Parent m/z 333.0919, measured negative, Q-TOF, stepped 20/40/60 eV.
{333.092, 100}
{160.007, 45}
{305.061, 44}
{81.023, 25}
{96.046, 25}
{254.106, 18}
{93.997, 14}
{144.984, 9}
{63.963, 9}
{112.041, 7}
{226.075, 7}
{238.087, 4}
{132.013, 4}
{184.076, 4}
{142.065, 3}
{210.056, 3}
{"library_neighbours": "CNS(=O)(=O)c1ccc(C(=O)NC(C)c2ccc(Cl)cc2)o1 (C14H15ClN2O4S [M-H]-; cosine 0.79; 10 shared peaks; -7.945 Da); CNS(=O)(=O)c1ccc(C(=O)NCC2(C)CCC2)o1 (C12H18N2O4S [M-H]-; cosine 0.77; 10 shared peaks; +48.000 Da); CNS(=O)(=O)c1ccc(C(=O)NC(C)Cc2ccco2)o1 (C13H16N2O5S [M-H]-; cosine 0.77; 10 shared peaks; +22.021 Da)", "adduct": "[M-H]-", "neutral_mass": "334.0987", "formula": "C16H18N2O4S", "fragments": "305.061 C14H13N2O4S-; 160.007 C5H6NO3S-; 96.046 C5H6NO-; 93.997 CH4NO2S-; 81.023 C4H3NO-", "rdbe": "9", "groups": "amide; sulfonamide; benzene ring; furan", "smiles": "c1cccc(C2(NC(=O)c3ccc(S(=O)(=O)NC)o3)CCC2)c1"}
